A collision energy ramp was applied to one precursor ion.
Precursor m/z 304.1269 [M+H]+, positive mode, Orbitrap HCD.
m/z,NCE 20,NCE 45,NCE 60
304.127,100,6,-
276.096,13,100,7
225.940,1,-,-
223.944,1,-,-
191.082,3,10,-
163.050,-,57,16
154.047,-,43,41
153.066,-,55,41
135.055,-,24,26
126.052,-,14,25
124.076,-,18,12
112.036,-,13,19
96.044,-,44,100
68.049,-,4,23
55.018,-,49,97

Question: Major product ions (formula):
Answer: 276.096 C11H13F3N3O2+, 163.050 C8H7N2O2+, 154.047 C5H7F3NO+, 135.055 C7H7N2O+, 126.052 C4H7F3N+, 112.036 C3H5F3N+, 68.049 C4H6N+, 55.018 C3H3O+
Question: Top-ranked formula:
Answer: C13H16F3N3O2
Question: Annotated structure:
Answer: CN(CC(F)(F)F)C(=O)Cn1cnc(C2CCC2)cc1=O
